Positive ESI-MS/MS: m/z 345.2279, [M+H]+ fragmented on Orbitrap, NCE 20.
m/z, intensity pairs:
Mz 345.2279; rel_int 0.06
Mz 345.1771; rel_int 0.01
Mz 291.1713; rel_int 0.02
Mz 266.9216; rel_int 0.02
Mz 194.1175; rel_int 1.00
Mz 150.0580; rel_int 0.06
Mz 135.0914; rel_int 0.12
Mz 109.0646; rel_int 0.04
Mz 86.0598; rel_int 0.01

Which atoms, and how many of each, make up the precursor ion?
C19H29N4O2+
What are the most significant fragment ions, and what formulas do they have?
194.1175 C11H16NO2+; 135.0914 C8H11N2+; 109.0646 C7H9O+
Which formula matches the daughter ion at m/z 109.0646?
C7H9O+
Lost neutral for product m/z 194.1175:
C8H13N3
Predicted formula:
C19H28N4O2
What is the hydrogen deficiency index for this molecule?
8
Predicted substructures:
amide, lactam, pyrazole
Enter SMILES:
Cn1nc(C2CC2)cc1CNC(=O)C1CCCCC1N1CCCC1=O
